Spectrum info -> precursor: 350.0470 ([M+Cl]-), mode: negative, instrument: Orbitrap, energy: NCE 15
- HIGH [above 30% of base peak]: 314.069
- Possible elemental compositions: C8H16Cl2FN7O (-0.5 ppm), C16H14ClN3O2 (+0.5 ppm), C7H15F5N3O3P (+1.5 ppm); 25 CHNOPSFCl formulas within 5 ppm
- Provide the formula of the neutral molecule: C16H14ClN3O2
- Write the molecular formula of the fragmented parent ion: C16H14Cl2N3O2-
- Identify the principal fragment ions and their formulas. 314.069 C16H13ClN3O2-
- Proper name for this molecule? Tyrphostin
- Candidate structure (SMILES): COc1cc2ncnc(Nc3cccc(Cl)c3)c2cc1OC
